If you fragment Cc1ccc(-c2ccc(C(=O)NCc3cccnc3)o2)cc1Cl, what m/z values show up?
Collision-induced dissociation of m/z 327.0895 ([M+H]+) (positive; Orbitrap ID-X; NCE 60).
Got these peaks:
65.038/0.10 80.049/0.03 92.049/0.53 93.057/0.03 107.060/0.05 110.060/0.07 135.055/0.06 153.010/0.03 156.068/0.07 163.031/1.00 219.021/0.59 309.079/0.03
